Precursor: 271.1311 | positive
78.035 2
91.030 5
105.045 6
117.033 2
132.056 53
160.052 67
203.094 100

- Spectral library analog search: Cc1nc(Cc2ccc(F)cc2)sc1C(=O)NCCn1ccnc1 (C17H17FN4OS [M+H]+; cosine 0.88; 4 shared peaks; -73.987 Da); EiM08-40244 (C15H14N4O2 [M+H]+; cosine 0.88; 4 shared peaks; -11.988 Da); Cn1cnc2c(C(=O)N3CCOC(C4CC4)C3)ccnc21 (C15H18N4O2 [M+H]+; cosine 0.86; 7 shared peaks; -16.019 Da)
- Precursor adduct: [M+H]+
- MONOISOTOPIC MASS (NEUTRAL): 270.1229
- Give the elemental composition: C13H14N6O
- What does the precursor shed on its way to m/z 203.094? C3H4N2
- Structure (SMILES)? Cn1cnc2cc(C(=O)NCCn3ccnc3)cnc21
- MS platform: Bruker timsTOF Pro 2
- Which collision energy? 20/40/60 eV combined
